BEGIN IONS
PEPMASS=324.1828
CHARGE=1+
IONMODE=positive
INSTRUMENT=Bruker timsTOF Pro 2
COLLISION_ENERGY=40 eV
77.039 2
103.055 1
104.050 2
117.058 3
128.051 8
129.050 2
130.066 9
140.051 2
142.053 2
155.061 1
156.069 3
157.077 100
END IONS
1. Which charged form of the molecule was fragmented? [M+H]+
2. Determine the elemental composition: C18H21N5O
3. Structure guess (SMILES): c1ccc(-n2cc(Cn3nccc3NC3CCCOC3)cn2)cc1
4. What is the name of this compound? N-(oxan-3-yl)-1-[(1-phenyl-1H-pyrazol-4-yl)methyl]-1H-pyrazol-5-amine
